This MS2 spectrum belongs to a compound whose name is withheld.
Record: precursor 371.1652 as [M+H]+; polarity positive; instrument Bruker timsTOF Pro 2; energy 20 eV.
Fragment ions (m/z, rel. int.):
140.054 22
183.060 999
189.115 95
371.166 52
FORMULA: C18H22N6OS
SMILES: Cc1cnc(C(C)CNC(=O)N2CCN(c3ccc(C#N)cn3)CC2)s1
